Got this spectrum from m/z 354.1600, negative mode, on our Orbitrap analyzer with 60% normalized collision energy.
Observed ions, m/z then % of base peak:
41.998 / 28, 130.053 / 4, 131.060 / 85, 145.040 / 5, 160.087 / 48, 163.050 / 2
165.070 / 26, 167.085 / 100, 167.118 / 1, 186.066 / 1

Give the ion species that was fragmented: [M-H]-
What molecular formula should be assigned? C23H21N3O
Give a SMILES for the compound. O=C(NCCc1nc2ccccc2[nH]1)C(c1ccccc1)c1ccccc1
